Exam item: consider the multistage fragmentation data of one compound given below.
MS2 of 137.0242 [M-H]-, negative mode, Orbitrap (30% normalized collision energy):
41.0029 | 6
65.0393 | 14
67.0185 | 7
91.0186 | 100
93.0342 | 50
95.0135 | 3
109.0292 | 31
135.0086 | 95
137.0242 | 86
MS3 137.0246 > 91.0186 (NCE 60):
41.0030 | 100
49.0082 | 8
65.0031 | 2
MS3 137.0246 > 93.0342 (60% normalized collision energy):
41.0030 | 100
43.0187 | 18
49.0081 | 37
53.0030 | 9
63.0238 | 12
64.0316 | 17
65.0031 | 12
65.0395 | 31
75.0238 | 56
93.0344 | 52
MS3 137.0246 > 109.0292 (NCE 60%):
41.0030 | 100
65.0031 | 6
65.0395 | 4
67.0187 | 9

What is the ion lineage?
C7H5O3- -(CH2O2)-> C6H3O-
C7H5O3- -(CO2)-> C6H5O-
C7H5O3- -(CO)-> C6H5O2-
{"formula": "C7H6O3", "class": "Organic oxygen compounds > Organooxygen compounds > Carbonyl compounds", "smiles": "O=Cc1ccc(O)cc1O", "name": "2,4-DIHYDROXYBENZALDEHYDE"}
